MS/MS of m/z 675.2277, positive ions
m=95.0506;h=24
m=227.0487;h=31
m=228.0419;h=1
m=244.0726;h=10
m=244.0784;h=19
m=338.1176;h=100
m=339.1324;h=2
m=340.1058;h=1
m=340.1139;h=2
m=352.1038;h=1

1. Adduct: [2M+H]+
2. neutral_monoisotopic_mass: 337.1096
3. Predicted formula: C15H19N3O4S
4. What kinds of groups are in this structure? amide; sulfone; furan; pyrazole
5. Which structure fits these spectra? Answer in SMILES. C(=O)(NCCc1ccco1)c1cnn(C2CCS(=O)(=O)C2)c1C
6. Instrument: Bruker timsTOF Pro 2
7. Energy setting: 40 eV
8. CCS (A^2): 246.5
